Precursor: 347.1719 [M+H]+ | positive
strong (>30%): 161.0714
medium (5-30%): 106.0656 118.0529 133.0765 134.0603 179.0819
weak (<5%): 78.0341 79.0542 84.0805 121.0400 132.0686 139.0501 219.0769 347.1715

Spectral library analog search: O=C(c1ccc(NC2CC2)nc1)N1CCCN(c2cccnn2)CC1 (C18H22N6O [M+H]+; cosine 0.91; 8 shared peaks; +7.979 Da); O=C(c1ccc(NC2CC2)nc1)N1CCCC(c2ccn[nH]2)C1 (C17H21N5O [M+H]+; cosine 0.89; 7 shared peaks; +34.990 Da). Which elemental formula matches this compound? C17H22N4O4. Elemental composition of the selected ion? C17H23N4O4+. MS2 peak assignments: 219.0769 C11H11N2O3+, 179.0819 C9H11N2O2+, 161.0714 C9H9N2O+, 134.0603 C8H8NO+, 133.0765 C8H9N2+, 118.0529 C7H6N2+, 106.0656 C7H8N+, 78.0341 C5H4N+. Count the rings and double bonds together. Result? 9. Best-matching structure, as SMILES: O=C(COC(=O)c1ccc(NC2CC2)nc1)NC1CCCCNC1=O. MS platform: Bruker timsTOF Pro 2. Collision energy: stepped 20/40/60 eV. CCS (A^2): 190.8.
